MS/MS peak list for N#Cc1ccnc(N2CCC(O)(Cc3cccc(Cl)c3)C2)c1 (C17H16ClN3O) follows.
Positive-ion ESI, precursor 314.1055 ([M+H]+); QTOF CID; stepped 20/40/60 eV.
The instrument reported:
DOMINANT at m/z 125.016 [C7H6Cl+] / 144.056 [C8H6N3+] / 170.072 [C10H8N3+] / 296.096 [C17H15ClN3+] / 314.106 [C17H17ClN3O+].
INTERMEDIATE at m/z 89.039 [C7H5+] / 104.037 [C6H4N2+] / 132.056 [C7H6N3+] / 142.078 [C11H10+] / 155.061 [C9H12Cl+] / 171.079 / 177.047 [C11H10Cl+].
CCS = 177.8
